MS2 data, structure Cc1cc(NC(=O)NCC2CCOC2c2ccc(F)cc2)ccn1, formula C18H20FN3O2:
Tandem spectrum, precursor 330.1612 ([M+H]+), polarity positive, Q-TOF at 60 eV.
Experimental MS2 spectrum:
W (up to 5%): 119.0244	82.0654 | M (5 to 30%): 108.0686	93.0451	92.0500 | S (over 30%): 135.0559	109.0766
Collision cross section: 176.6
